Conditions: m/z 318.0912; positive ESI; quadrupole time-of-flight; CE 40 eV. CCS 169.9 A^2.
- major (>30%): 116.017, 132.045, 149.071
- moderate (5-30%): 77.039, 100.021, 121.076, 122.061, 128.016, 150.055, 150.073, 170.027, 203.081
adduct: [M+H]+
formula: C15H15N3O3S
smiles: Cc1csc(=O)n1CCc1nc(COc2ccccc2)no1
